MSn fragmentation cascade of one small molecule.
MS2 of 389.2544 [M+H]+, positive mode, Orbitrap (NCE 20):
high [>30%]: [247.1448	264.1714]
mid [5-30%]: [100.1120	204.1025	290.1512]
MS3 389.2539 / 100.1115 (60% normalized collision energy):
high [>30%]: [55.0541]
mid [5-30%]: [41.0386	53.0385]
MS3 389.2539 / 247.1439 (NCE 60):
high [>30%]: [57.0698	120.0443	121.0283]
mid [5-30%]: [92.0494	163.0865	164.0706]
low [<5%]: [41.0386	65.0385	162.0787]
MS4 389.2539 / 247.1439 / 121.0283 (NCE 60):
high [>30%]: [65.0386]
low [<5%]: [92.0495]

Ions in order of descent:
C21H33N4O3+, minus C15H19N3O3 gives C6H14N+
C21H33N4O3+, minus C7H14N2O gives C14H19N2O2+
Formula	C21H32N4O3
Name	N-(2-(3-cyclohexylureido)ethyl)-4-pivalamidobenzamide
Smiles	CC(C)(C)C(=O)Nc1ccc(C(=O)NCCNC(=O)NC2CCCCC2)cc1
